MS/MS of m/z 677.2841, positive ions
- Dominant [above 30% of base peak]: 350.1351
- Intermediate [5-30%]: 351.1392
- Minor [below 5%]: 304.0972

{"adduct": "[2M+Na]+", "formula": "C19H21NO4", "fragments": "350.1351 C19H21NNaO4+", "groups": "ester, amide, benzene ring, furan", "smiles": "CCOC(=O)C(Cc1ccccc1)N(C(=O)c1ccoc1)C1CC1", "name": "ethyl 2-[N-cyclopropyl-1-(furan-3-yl)formamido]-3-phenylpropanoate", "instrument": "Bruker timsTOF Pro 2", "collision_energy": "60 eV", "ccs": "252.1"}
